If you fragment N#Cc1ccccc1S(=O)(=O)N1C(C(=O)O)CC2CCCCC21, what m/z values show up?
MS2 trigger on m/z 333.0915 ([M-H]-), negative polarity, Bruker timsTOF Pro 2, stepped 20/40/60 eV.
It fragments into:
# Strong (above 30% of base peak)
165.9968 / 118.0303 / 102.0352
# Medium (5-30%)
333.0923
